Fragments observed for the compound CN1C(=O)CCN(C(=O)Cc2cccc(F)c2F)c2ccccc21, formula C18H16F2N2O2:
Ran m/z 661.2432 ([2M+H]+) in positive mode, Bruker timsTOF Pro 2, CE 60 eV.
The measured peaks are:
73.0445 3
120.0690 3
123.0916 11
127.0358 11 C7H5F2+
135.0922 56 C8H11N2+
147.0917 3 C9H11N2+
159.0910 35 C10H11N2+
177.1038 100
259.1039 34 C15H13F2N2+
260.1249 4 C16H16F2N+
289.1144 3 C16H15F2N2O+
